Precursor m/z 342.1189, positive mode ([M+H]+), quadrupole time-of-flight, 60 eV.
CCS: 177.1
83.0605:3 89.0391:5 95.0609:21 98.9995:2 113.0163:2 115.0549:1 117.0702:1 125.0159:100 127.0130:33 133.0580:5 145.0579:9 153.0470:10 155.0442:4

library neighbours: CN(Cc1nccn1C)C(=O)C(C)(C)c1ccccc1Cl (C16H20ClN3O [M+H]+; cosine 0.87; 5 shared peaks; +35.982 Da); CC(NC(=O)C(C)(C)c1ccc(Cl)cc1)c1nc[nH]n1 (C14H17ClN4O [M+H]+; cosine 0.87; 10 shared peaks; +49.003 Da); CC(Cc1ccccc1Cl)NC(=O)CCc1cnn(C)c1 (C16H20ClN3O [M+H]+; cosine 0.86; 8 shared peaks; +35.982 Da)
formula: C16H18ClF2N3O
fragments: 153.0470 C9H10Cl+, 145.0579 C6H7F2N2+, 95.0609 C5H7N2+
rdbe: 8
smiles: CC(C)(C(=O)NCCc1nccn1C(F)F)c1cccc(Cl)c1
